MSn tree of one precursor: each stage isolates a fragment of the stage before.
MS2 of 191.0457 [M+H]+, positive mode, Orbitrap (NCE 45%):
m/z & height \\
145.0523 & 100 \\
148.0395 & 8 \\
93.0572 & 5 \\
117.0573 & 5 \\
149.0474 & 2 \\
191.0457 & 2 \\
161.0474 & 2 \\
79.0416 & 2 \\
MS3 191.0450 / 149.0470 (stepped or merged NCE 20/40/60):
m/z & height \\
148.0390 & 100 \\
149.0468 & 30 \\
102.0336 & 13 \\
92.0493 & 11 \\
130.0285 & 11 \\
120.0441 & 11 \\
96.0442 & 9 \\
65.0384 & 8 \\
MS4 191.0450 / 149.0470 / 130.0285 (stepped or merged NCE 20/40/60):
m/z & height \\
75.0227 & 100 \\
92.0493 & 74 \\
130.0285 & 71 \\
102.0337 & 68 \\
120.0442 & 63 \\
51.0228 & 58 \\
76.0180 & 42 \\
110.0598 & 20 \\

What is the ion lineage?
C9H7N2O3+, minus CNO gives C8H7NO2+, minus H3O gives C8H4NO+
Q: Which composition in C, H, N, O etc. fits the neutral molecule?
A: C9H6N2O3
Q: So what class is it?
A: Organoheterocyclic compounds > Quinolines and derivatives > Nitroquinolines and derivatives
Q: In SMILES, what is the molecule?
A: O=[N+]([O-])c1ccc(O)c2ncccc12
Q: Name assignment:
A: Nitroxoline
